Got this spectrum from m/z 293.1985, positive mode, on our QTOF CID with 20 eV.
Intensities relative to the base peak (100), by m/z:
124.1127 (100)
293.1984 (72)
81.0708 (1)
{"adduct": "[M+H]+", "formula": "C15H24N4O2", "fragments": "124.1127 C8H14N+", "smiles": "CCc1noc(CN(C)C(=O)C2CC3CCCCC3N2)n1", "name": "N-[(3-ethyl-1,2,4-oxadiazol-5-yl)methyl]-N-methyl-octahydro-1H-indole-2-carboxamide"}
